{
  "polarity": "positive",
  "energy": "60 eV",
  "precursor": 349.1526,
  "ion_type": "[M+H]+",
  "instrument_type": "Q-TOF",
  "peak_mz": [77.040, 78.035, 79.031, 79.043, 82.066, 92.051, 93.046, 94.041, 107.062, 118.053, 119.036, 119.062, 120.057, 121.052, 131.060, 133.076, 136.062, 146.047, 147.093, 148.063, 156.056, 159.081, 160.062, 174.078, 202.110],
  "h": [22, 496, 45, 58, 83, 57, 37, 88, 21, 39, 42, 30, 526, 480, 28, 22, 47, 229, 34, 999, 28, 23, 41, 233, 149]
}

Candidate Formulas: C17H16N8O (+1.8 ppm), C15H26FN2O2PS (+4.8 ppm), C12H24F3N2O4P (+7.9 ppm), C15H26Cl2N4O (-8.7 ppm); 66 CHNOPSFCl formulas within 10 ppm
Formula: C17H16N8O
Precursor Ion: C17H17N8O+
Fragments: 174.078 C8H8N5+, 148.063 C6H6N5+, 121.052 C5H5N4+, 120.057 C6H6N3+, 78.035 C5H4N+
Smiles: c1ccc(-c2noc(C3CCN(c4ccc5nncn5n4)CC3)n2)nc1
